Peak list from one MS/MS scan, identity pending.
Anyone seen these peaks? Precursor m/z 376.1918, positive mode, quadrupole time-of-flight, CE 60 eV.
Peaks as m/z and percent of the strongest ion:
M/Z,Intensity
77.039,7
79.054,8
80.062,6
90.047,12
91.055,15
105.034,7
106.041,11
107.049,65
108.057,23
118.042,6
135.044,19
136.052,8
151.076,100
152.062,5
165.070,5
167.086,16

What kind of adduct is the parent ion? [M+H]+
Write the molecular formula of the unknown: C24H25NO3
What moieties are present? amide, methoxy, benzene ring
Structure, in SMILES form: COc1ccc(CNC(=O)CC(c2ccccc2)c2ccccc2)cc1OC
